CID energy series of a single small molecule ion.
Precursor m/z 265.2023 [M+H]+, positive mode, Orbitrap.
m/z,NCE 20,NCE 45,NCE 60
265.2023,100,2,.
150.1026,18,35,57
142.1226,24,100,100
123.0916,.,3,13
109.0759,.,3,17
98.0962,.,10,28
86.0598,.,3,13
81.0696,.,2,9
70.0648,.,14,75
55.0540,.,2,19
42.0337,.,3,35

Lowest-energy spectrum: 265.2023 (C14H25N4O+) on top. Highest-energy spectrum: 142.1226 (C8H16NO+) on top.
Annotated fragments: 150.1026 C8H12N3+; 142.1226 C8H16NO+; 123.0916 C7H11N2+; 109.0759 C6H9N2+; 98.0962 C6H12N+; 86.0598 C4H8NO+; 70.0648 C4H8N+; 55.0540 C4H7+
Empirical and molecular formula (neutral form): C14H24N4O
Give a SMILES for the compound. Cc1cc(NCCN2CCOC(C)(C)C2)nc(C)n1
